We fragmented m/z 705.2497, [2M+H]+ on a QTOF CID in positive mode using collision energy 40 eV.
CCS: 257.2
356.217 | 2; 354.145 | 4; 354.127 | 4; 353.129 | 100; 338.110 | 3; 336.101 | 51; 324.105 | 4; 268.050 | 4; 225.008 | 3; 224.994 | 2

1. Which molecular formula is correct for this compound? C15H20N4O4S
2. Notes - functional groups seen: primary amine; sulfonamide; benzene ring; piperidine; pyrimidine
3. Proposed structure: C1(CN)C(C)CCCN1S(=O)(=O)c1ccc2[nH]c(=O)[nH]c(=O)c2c1
